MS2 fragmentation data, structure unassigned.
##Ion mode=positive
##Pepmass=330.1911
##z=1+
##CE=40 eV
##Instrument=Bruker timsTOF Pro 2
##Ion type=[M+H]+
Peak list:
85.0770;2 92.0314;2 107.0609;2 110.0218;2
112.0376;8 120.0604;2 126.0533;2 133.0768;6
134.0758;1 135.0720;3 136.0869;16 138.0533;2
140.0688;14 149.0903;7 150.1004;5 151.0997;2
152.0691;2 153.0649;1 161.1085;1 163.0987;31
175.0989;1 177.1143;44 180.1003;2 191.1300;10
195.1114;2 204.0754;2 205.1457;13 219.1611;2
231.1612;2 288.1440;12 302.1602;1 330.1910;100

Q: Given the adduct [M+H]+, what is the neutral mass? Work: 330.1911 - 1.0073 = 329.1838 Da.
Formula: C15H22F3N5, +3.3 ppm, RDBE 6 (one of 26 candidates at 10 ppm).
Candidate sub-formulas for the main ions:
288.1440 C12H17F3N5+, loss of C3H6
205.1457 C11H17N4+, loss of C4H6F3N
191.1300 C10H15N4+, loss of C5H8F3N
177.1143 C9H13N4+, loss of C6H10F3N
163.0987 C8H11N4+, loss of C7H12F3N
140.0688 C5H9F3N+, loss of C10H14N4
136.0869 C7H10N3+, loss of C8H13F3N2
Assigned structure CC1CN(CC(F)(F)F)CCN(c2cc(NC3CC3)ncn2)C1; molecular formula C15H22F3N5.
